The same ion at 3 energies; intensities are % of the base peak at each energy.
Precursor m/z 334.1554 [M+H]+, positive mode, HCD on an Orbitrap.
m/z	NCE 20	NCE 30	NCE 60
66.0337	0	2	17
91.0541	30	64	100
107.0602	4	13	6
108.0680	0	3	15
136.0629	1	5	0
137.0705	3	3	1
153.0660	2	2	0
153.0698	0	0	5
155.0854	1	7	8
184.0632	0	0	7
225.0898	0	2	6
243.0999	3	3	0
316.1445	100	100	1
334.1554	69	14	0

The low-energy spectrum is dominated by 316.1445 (C20H18N3O+), the high-energy spectrum by 91.0541 (C7H7+).
FORMULA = C20H19N3O2
SMILES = Cc1ncnc(C(=O)Nc2ccc(OCc3ccccc3)cc2)c1C
